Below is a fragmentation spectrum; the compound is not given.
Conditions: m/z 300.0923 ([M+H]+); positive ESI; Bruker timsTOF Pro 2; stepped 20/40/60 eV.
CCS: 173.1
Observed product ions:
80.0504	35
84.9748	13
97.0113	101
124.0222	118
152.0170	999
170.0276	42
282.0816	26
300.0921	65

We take [M+H]+, so the intact neutral weighs 300.0923 - 1.0073 = 299.0850 Da.
formula_candidates=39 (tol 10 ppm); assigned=C14H13N5OS; error=+3.2 ppm; rdbe=11
Candidate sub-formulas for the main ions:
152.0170 C7H6NOS+, loss of C7H8N4
124.0222 C6H6NS+, loss of C8H8N4O
Fragment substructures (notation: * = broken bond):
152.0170 *C(=O)c1csc(C2CC2)n1
124.0222 *c1csc(C2CC2)n1
Verdict: N#Cc1c(C2CC2)n[nH]c1NC(=O)c1csc(C2CC2)n1 (formula C14H13N5OS).
